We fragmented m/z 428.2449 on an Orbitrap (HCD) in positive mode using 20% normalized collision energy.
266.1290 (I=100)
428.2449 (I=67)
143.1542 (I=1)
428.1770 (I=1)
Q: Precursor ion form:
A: [M+H]+
Q: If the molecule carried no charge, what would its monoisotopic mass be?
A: 427.2372
Q: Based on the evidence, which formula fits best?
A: C26H29N5O
Q: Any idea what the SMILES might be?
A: O=C(C1CCCN(c2ccc(-c3ccccc3)nn2)C1)N1CCN(c2ccccc2)CC1
